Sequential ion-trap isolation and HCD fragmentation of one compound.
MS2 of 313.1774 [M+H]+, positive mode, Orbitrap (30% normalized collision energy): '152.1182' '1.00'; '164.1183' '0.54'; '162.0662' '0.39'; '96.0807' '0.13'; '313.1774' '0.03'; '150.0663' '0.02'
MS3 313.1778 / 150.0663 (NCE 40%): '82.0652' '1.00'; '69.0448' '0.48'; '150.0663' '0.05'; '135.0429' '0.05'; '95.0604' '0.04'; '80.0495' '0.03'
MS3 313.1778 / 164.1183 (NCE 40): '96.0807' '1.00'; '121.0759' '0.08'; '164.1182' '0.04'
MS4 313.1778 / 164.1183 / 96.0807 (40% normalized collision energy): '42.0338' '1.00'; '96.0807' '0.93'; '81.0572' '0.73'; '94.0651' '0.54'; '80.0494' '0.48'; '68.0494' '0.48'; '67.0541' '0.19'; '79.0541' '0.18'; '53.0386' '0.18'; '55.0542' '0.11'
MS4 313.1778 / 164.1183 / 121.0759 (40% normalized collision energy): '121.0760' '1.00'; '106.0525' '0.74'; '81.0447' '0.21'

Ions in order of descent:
C16H21N6O+, minus C9H13N3 gives C7H8N3O+
C16H21N6O+, minus C7H7N3O gives C9H14N3+, minus C3H4N2 gives C6H10N+
C16H21N6O+, minus C7H7N3O gives C9H14N3+, minus C2H5N gives C7H9N2+
1. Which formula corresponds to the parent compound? C16H20N6O
2. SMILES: COc1ccc2[nH]c(CN3CCC(c4ncc[nH]4)CC3)nc2n1
